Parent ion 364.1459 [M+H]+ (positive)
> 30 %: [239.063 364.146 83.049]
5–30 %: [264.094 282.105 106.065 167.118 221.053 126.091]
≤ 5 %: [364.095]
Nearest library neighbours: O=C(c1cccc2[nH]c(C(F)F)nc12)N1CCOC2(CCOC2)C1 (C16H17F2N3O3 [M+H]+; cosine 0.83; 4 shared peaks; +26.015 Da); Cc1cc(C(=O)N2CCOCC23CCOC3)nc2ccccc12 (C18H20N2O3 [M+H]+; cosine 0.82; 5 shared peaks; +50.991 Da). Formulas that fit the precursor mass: C13H20ClF2N7O (+0.1 ppm), C15H23ClF5NO (-0.6 ppm), C18H19F2N3O3 (-2.3 ppm), C11H25ClF2N5O2P (-4.5 ppm), C13H17N9O4 (-4.8 ppm); 43 CHNOPSFCl formulas within 5 ppm. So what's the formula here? C18H19F2N3O3. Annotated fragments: 282.105 C13H14F2N3O2+; 264.094 C13H12F2N3O+; 221.053 C11H7F2N2O+; 126.091 C7H12NO+; 106.065 C7H8N+; 83.049 C5H7O+. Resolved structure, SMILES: Cc1cn(-c2c(F)cccc2F)nc1C(=O)N1CCOCC12CCOC2. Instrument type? Orbitrap ID-X. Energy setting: NCE 20.
